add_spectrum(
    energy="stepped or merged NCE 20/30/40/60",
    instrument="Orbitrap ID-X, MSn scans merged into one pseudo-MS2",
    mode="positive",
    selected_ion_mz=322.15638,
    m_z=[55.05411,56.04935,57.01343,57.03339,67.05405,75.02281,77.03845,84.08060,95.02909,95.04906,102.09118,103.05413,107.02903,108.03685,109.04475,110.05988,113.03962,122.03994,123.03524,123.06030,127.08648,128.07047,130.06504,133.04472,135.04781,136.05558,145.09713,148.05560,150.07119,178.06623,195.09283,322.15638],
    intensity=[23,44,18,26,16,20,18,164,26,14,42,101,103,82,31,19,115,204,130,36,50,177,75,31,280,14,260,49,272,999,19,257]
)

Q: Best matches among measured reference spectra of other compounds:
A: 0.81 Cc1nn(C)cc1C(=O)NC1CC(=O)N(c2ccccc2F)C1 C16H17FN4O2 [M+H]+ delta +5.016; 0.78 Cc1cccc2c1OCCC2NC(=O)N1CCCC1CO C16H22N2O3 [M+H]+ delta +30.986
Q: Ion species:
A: [M+H]+
Q: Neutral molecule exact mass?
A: 321.1489
Q: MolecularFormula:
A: C16H20FN3O3
Q: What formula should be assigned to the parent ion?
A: C16H21FN3O3+
Q: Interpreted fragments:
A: 178.06623 C10H9FNO+, 150.07119 C9H9FN+, 145.09713 C6H13N2O2+, 135.04781 C8H6FN+, 128.07047 C6H10NO2+, 122.03994 C7H5FN+, 107.02903 C7H4F+, 84.08060 C5H10N+
Q: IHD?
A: 8
Q: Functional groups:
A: lactam; alcohol; urea; benzene ring; piperidine; aryl fluoride
Q: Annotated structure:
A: N(C(=O)N1CCC(O)CC1)C1CC(=O)N(c2cccc(F)c2)C1
